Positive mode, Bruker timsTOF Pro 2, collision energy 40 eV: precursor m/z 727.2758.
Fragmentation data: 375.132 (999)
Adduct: [2M+Na]+
Formula: C20H20N2O4
